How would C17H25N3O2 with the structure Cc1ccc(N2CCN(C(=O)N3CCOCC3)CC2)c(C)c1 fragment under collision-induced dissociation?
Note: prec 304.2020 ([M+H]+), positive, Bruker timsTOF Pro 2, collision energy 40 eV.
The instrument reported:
HIGH, 30-100% | 217.134 [C13H17N2O+]; 114.055 [C5H8NO2+]; 70.029 [C3H4NO+]
MID, 5-30% | 189.138 [C12H17N2+]; 188.131 [C12H16N2+]; 157.096 [C7H13N2O2+]; 148.112 [C10H14N+]; 147.104 [C10H13N+]; 146.097 [C10H12N+]; 134.096 [C9H12N+]; 132.081 [C9H10N+]; 131.073 [C9H9N+]
Ion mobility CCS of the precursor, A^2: 172.0
